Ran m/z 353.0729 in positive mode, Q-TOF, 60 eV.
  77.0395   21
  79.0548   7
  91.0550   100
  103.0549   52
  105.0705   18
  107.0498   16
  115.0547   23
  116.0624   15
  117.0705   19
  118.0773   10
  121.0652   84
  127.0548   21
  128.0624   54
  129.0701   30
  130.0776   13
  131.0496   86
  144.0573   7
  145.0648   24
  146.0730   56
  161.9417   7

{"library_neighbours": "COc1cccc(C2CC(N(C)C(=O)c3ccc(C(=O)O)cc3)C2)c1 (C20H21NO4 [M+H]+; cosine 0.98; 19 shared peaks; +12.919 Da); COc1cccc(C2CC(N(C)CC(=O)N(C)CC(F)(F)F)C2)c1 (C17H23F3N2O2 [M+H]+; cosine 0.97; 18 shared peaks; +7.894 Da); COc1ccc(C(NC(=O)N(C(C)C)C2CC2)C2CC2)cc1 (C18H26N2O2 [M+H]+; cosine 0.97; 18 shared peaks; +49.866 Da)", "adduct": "[M+H]+", "formula": "C16H17ClN2O3S", "fragments": "131.0496 C9H7O+; 128.0624 C10H8+; 121.0652 C8H9O+; 103.0549 C8H7+; 91.0550 C7H7+", "diagnostic_ions": "91.0550 = benzyl/tropylium, 77.0395 = phenyl", "smiles": "COc1cccc(C2CC(N(C)C(=O)c3snc(O)c3Cl)C2)c1"}
